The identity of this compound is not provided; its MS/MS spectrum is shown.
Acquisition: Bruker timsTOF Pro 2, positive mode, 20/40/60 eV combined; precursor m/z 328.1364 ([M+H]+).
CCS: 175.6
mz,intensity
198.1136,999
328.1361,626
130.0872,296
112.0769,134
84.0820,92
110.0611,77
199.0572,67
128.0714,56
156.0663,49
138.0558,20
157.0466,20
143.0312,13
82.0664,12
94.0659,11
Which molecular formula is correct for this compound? C16H19F2NO4
Notes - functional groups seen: carboxylic acid; amide; benzene ring; piperidine; aryl fluoride
Candidate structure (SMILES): O=C(O)C1CCN(C(=O)CCCOc2ccc(F)cc2F)CC1
What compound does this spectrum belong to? 1-[4-(2,4-difluorophenoxy)butanoyl]piperidine-4-carboxylic acid
